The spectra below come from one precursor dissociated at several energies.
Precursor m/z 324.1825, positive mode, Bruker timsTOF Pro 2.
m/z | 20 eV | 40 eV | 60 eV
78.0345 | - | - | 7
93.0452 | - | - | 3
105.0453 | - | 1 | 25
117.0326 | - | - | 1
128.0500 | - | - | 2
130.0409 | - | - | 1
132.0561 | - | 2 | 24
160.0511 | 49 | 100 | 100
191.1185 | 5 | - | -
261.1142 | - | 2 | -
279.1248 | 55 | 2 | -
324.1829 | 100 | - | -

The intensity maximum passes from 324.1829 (C18H22N5O+) at low energy to 160.0511 (C8H6N3O+) at high energy.
- Name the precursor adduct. [M+H]+
- Fragment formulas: 279.1248 C16H15N4O+, 160.0511 C8H6N3O+, 132.0561 C7H6N3+
- Formula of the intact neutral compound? C18H21N5O
- Report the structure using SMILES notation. Cc1ccn2ncc(C(=O)Nc3ccccc3CCN(C)C)c2n1
